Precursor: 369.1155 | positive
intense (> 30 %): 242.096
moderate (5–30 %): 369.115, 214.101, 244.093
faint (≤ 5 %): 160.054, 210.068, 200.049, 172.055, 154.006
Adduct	[M+H]+
Neutral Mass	368.1074
Candidate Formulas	C12H22FN4O4PS (-0.3 ppm), C13H22ClFN4O3S (-0.8 ppm), C16H21ClN4O2S (+2.3 ppm), C14H22F6S2 (+4.1 ppm), C18H19ClF2N2O2 (-5.7 ppm); 128 CHNOPSFCl formulas within 10 ppm
Formula	C16H21ClN4O2S
Fragments	242.096 C10H16N3O2S+, 214.101 C9H16N3OS+, 160.054 C5H10N3OS+
Rdbe	8
Groups	amide; thioether; benzene ring; aryl chloride
Name	N-(2-chlorophenyl)-2-[(5-hydroxy-4-propyl-4H-1,2,4-triazol-3-yl)sulfanyl]-3-methylbutanamide
Smiles	CCCn1c(O)nnc1SC(C(=O)Nc1ccccc1Cl)C(C)C
Instrument	Bruker timsTOF Pro 2
Collision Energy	20 eV
Ccs	187.6
